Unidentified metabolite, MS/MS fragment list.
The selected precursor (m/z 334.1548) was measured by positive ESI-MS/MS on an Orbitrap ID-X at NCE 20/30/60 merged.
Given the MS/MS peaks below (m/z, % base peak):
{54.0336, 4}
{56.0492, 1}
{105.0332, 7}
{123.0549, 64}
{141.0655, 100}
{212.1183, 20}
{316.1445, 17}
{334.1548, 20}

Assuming [M+H]+, what neutral mass results? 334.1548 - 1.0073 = 333.1475 Da.
5 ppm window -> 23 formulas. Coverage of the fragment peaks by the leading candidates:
C10H17F2N9O2 +0.6 ppm, 100%
C20H19N3O2 -0.6 ppm, 100%
C12H23N5O4S +1.3 ppm, 100%
C17H20FN3O3 -4.0 ppm, 100%
Result: C20H19N3O2 (-0.6 ppm, RDBE 13). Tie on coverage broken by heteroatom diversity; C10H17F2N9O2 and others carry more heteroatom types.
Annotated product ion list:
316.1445 C20H18N3O+, loss of water (H2O)
212.1183 C13H14N3+, loss of C7H6O2
123.0549 C6H7N2O+, loss of C14H13NO
105.0332 C7H5O+, loss of C13H15N3O; benzoyl
Putative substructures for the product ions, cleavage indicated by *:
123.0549 *C(=O)c1cc(C)n(C)n1
105.0332 *C(=O)c1ccccc1
Our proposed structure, Cc1ccc(NC(=O)c2cc(C)n(C)n2)c(C(=O)c2ccccc2)c1, matches the formula C20H19N3O2.
